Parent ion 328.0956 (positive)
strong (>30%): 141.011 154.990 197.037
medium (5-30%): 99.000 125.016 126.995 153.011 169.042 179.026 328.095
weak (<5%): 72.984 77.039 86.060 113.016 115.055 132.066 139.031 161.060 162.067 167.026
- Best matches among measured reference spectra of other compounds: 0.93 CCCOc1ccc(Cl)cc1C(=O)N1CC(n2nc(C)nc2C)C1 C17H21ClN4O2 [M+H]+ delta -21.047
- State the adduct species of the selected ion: [M+H]+
- Which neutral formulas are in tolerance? C10H19Cl2F4N3 (-2.7 ppm), C15H18ClNO5 (+3.0 ppm), C16H16F3NOS (-6.6 ppm), C10H15F6NO4 (-6.7 ppm), C22H11F2N (+7.2 ppm); 65 CHNOPSFCl formulas within 10 ppm
- Composition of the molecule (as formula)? C15H18ClNO5
- For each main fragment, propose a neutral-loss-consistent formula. 197.037 C10H10ClO2+, 154.990 C7H4ClO2+, 141.011 C7H6ClO+
- Informative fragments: 125.016 = chlorobenzyl
- Any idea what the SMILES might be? CCCOc1ccc(Cl)cc1C(=O)N1CCOC(C(=O)O)C1
- Which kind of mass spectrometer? Bruker timsTOF Pro 2
- Energy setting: stepped 20/40/60 eV
- CCS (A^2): 171.0
